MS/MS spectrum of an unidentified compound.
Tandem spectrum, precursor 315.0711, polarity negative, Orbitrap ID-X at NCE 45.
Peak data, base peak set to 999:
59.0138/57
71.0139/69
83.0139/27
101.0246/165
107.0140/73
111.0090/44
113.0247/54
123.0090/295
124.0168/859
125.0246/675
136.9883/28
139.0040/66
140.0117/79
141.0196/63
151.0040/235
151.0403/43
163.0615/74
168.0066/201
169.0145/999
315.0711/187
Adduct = [M-H]-
Neutral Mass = 316.0794
Precursor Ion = C13H15O9-
Fragments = 169.0145 C7H5O5-, 151.0040 C7H3O4-, 125.0246 C6H5O3-, 124.0168 C6H4O3-, 123.0090 C6H3O3-
Diagnostic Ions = 169.0145 = gallate
Formula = C13H16O9
Rdbe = 6
Class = Benzoic acids and derivatives
Groups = ester; phenol; alcohol; benzene ring
Name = Ginnalin C
Smiles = O=C(OC1COC(CO)C(O)C1O)c1cc(O)c(O)c(O)c1
